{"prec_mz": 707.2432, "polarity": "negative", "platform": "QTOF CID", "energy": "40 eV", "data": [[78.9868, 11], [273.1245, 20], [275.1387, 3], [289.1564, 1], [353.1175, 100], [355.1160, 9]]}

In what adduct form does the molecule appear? [2M-H]-. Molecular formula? C16H22N2O5S. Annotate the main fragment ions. 353.1175 C16H21N2O5S-; 273.1245 C15H17N2O3-; 78.9868 CH3O2S-. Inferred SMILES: CS(=O)(=O)N1CCCCC1C(=O)NCCc1cccc(C(=O)O)c1.
